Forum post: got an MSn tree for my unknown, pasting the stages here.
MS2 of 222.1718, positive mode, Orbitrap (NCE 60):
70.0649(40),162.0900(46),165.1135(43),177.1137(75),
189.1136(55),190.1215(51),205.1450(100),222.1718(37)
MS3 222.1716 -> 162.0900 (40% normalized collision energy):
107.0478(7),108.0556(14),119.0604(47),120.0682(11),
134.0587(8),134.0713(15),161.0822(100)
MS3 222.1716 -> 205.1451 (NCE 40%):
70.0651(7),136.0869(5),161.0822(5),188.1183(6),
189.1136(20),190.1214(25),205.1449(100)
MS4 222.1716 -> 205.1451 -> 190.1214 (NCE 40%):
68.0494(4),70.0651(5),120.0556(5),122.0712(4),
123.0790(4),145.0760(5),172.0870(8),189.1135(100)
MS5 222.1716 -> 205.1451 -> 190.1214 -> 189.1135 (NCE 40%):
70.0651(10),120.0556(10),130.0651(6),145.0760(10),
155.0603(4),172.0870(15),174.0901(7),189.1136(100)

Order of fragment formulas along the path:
C11H20N5+ -(C3H10N)-> C8H10N4+
C11H20N5+ -(H3N)-> C11H17N4+ -(CH3)-> C10H14N4+ -(H)-> C10H13N4+
Adduct: [M+H]+
Formula: C11H19N5
Class: Organic nitrogen compounds > Organonitrogen compounds > Amines
Smiles: CC(C)c1cc(N2CCC(N)C2)nc(N)n1
